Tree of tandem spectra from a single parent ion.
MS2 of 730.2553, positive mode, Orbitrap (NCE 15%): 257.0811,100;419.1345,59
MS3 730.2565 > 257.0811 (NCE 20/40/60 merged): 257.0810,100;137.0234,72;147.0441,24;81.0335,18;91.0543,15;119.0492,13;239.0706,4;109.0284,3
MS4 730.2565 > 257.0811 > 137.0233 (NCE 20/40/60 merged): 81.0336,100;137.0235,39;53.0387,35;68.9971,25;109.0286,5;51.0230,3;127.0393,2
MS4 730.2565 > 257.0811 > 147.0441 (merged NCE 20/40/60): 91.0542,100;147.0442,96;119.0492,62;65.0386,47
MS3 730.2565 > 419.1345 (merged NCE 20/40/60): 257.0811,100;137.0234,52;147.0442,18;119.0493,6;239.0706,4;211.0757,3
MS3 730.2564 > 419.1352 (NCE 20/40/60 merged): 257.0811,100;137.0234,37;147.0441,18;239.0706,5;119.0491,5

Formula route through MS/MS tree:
C32H44NO18+ -(C17H31NO14)-> C15H13O4+ -(C8H8O)-> C7H5O3+
C32H44NO18+ -(C17H31NO14)-> C15H13O4+ -(C6H6O2)-> C9H7O2+
C32H44NO18+ -(C11H21NO9)-> C21H23O9+
C32H44NO18+ -(C11H21NO9)-> C21H23O9+
Precursor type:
[M+NH4]+
Formula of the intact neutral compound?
C32H40O18
How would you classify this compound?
Flavonoid glycosides
What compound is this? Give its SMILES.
O=C1CC(c2ccc(OC3OC(CO)C(O)C(O)C3OC3OCC(O)(CO)C3O)cc2)Oc2cc(OC3OC(CO)C(O)C(O)C3O)ccc21
Which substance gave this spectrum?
Glucoquiritin apioside
Organisms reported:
Glycyrrhiza uralensis, Glycyrrhiza inflata
